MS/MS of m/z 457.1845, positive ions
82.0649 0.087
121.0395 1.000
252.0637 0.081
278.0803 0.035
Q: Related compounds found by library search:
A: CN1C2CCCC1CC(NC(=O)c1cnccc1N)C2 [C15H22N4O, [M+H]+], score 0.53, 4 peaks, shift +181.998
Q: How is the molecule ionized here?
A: [M+H]+
Q: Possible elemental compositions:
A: C24H23F3N4O2 (-0.2 ppm), C20H29ClN4O6 (-0.7 ppm), C22H34ClN2O2PS (+1.1 ppm), C15H26F2N6O8 (-1.7 ppm), C21H29F5O3S (+3.2 ppm); 116 CHNOPSFCl formulas within 5 ppm
Q: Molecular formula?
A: C24H23F3N4O2
Q: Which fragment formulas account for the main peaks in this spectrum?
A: 252.0637 C13H9F3NO+, 121.0395 C6H5N2O+, 82.0649 C5H8N+
Q: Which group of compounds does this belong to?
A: Benzylpiperidines
Q: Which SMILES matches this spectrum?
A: c1c(CC2CCN(C(=O)Nc3cccnc3)CC2)cccc1Oc1ccc(C(F)(F)F)cn1
Q: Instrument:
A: Orbitrap ID-X
Q: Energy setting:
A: 60% (normalized)
